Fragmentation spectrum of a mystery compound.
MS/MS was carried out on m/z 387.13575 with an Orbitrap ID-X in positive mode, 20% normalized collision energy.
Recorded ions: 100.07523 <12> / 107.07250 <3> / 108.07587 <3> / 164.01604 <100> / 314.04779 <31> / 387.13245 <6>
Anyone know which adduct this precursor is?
[M+H]+
Mass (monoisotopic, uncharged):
386.1300
Precursor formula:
C20H23N2O4S+
MS2 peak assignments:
314.04779 C16H12NO4S+; 164.01604 C8H6NOS+; 100.07523 C5H10NO+
Composition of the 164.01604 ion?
C8H6NOS+
Which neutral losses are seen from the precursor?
C4H11N (diethylamine) to 314.04779
Elemental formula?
C20H22N2O4S
Equivalents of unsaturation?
11
Which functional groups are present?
amide; methoxy; benzene ring; furan; thiazole
Report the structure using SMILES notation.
CCN(CC)C(=O)c1ccc(OCc2csc(-c3ccco3)n2)c(OC)c1
